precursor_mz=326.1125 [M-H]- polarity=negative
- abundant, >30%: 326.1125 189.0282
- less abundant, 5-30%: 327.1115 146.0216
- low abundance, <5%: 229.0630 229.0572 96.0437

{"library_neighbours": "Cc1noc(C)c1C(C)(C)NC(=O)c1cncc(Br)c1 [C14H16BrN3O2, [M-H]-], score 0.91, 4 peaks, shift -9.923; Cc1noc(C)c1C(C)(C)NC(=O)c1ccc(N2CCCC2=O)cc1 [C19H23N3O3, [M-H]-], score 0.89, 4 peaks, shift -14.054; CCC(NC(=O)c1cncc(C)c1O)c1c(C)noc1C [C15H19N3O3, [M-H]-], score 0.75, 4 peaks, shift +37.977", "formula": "C15H16F3N3O2", "fragments": "189.0282 C7H4F3N2O-; 146.0216 C6H3F3N-; 96.0437 C5H6NO-", "groups": "amide; pyridine; trifluoromethyl", "smiles": "Cc1noc(C)c1C(C)(C)NC(=O)c1ccc(C(F)(F)F)nc1", "instrument": "Bruker timsTOF Pro 2", "collision_energy": "20/40/60 eV combined", "ccs": "181.8"}
